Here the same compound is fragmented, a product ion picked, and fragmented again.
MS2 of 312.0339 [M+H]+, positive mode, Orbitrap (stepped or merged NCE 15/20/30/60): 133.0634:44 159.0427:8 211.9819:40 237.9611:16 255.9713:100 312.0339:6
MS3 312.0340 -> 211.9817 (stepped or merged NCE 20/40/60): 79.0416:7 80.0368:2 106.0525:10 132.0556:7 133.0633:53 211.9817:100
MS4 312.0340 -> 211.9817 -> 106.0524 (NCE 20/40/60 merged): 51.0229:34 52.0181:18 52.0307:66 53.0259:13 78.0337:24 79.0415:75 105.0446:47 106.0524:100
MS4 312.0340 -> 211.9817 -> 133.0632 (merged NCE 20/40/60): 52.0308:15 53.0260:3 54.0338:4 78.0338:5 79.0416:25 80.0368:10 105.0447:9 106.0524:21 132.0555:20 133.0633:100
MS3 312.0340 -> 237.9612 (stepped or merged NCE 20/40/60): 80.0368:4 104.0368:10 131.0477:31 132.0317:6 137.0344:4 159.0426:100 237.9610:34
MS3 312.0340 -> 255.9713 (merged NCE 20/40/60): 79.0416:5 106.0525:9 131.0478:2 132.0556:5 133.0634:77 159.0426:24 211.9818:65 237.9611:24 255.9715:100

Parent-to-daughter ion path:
C12H15BrN3O2+ -(C5H8O2)-> C7H7BrN3+ -(Br)-> C7H7N3+
C12H15BrN3O2+ -(C4H10O)-> C8H5BrN3O+
C12H15BrN3O2+ -(C4H8)-> C8H7BrN3O2+
{"formula": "C12H14BrN3O2", "smiles": "CC(C)(C)OC(=O)Nc1ccc2ncc(Br)n2c1"}
